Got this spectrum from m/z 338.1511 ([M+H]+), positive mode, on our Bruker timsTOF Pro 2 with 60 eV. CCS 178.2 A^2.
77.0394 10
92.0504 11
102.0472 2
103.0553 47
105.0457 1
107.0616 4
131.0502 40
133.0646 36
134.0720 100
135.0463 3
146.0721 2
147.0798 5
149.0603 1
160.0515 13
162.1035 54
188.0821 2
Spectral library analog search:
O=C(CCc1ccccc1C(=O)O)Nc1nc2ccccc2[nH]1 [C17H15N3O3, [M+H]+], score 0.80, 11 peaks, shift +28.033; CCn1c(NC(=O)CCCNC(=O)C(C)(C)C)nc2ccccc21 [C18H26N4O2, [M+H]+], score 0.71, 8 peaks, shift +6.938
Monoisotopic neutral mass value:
337.1426
Formula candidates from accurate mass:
C16H26ClF2NS (-1.3 ppm), C13H21F2N3O5 (-3.3 ppm), C19H19N3O3 (+3.5 ppm), C16H23ClF3NO (+5.3 ppm), C15H23F3NO2P (+5.9 ppm); 48 CHNOPSFCl formulas within 10 ppm
Formula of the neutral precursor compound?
C19H19N3O3
Which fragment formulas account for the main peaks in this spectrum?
162.1035 C9H12N3+, 134.0720 C7H8N3+, 133.0646 C9H9O+, 131.0502 C9H7O+, 103.0553 C8H7+
Are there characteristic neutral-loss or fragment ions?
77.0394 = phenyl
Any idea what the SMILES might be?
CCn1c(NC(=O)CCc2ccccc2C(=O)O)nc2ccccc21
